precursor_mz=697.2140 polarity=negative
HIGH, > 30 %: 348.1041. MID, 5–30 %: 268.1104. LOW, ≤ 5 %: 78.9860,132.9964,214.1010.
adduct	[2M-H]-
formula	C16H19N3O4S
precursor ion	C32H37N6O8S2-
fragments	268.1104 C15H14N3O2-, 132.9964 C4H5O3S-, 78.9860 CH3O2S-
smiles	O=S(C)(=O)CCC(=O)Nc1cccc(-c2nc(CC)cc(=O)[nH]2)c1
instrument	Bruker timsTOF Pro 2
collision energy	stepped 20/40/60 eV
ccs	256.6
